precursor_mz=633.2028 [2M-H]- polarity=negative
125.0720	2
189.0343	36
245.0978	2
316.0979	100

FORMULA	C12H19N3O5S
RDBE	5
SMILES	COCCn1cc(S(=O)(=O)N2CCCCC2C(=O)O)cn1
INSTRUMENT	Bruker timsTOF Pro 2
COLLISION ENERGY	40 eV
CCS	233.2
